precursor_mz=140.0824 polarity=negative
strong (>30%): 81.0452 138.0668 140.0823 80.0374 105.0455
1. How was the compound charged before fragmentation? [M-H]-
2. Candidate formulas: C6H11N3O (-3.8 ppm)
3. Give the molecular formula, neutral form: C6H11N3O
4. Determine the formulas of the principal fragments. 105.0455 C6H5N2-, 81.0452 C4H5N2-, 80.0374 C4H4N2-
5. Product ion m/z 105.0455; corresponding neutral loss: H5NO
6. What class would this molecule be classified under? Organic nitrogen compounds > Organonitrogen compounds > Amines
7. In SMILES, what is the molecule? NC(CO)Cc1cnc[nH]1
8. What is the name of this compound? L-histidinol
9. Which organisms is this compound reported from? Escherichia coli, Phaseolus vulgaris
10. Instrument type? Orbitrap ID-X
11. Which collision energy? NCE 30
